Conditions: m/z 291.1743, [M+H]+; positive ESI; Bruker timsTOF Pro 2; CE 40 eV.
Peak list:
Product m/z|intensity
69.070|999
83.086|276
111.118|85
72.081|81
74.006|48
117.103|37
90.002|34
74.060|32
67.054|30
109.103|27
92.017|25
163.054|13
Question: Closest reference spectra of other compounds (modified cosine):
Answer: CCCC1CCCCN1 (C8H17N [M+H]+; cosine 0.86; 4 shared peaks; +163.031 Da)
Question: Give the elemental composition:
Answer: C13H26N2O3S
Question: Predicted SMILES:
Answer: CCNC(=O)C(C)NS(=O)(=O)CCC1CCCCC1
